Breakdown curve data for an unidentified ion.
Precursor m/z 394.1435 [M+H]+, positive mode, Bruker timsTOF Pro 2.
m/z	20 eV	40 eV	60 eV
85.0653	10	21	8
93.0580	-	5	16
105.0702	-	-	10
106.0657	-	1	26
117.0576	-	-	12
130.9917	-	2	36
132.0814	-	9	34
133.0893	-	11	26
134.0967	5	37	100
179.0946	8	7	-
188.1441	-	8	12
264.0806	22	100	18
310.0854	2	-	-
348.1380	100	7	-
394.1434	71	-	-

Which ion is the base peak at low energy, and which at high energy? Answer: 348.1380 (C17H22N3O3S+) and 134.0967 (C9H12N+), respectively.
Fragments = 348.1380 C17H22N3O3S+; 264.0806 C12H14N3O2S+; 134.0967 C9H12N+; 133.0893 C9H11N+; 132.0814 C9H10N+; 130.9917 C3H3N2O2S+; 117.0576 C8H7N+; 106.0657 C7H8N+
Formula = C18H23N3O5S
Smiles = CC(C)(C(=O)O)c1ccc(NS(=O)(=O)c2cnn(C3CCOCC3)c2)cc1
